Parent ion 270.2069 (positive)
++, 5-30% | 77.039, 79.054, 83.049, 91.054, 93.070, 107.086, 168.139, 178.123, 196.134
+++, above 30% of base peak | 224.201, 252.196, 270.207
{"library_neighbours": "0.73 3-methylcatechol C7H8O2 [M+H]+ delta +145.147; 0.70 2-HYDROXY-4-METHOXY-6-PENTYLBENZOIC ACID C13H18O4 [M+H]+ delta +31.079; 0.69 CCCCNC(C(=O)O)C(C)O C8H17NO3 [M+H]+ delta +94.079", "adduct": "[M+H]+", "neutral_mass": "269.1991", "candidate_formulas": "C15H27NO3 (+2.0 ppm), C13H24FN5 (-7.2 ppm), C8H24FN7O2 (+7.7 ppm)", "formula": "C15H27NO3", "precursor_ion": "C15H28NO3+", "smiles": "CCC(C)(O)C(=O)N1CCC2(CCC(O)CC2)CC1", "name": "2-hydroxy-1-{9-hydroxy-3-azaspiro[5.5]undecan-3-yl}-2-methylbutan-1-one", "instrument": "Bruker timsTOF Pro 2", "collision_energy": "20/40/60 eV combined", "ccs": "165.0"}
